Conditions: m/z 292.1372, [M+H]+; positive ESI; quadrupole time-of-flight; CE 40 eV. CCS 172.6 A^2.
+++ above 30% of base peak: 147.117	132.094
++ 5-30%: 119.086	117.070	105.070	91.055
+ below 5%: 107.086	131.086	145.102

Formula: C16H21NO2S
Proper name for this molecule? 3-{[(4-tert-butylphenyl)methanesulfinyl]methyl}-5-methyl-1,2-oxazole
Please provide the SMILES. Cc1cc(CS(=O)Cc2ccc(C(C)(C)C)cc2)no1
